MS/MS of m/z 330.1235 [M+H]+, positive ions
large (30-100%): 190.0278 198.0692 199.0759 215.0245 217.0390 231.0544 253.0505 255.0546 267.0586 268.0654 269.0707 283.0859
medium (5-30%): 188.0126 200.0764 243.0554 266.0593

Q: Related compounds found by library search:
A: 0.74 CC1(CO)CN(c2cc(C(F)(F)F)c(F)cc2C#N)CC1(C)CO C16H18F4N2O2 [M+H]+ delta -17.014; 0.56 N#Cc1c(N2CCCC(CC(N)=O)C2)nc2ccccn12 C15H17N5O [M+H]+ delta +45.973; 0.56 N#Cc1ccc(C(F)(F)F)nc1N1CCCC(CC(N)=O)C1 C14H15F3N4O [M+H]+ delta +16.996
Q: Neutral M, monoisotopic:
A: 329.1151
Q: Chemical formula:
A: C15H15F4N3O
Q: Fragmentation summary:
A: 283.0859 C14H11F4N2+; 269.0707 C13H9F4N2+; 255.0546 C12H7F4N2+; 253.0505 C13H7F4N+; 231.0544 C10H7F4N2+
Q: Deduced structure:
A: N#Cc1cc(F)c(C(F)(F)F)cc1N1CCCC(CC(N)=O)C1
Q: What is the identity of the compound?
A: 2-{1-[2-cyano-4-fluoro-5-(trifluoromethyl)phenyl]piperidin-3-yl}acetamide
Q: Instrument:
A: Bruker timsTOF Pro 2
Q: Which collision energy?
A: 60 eV
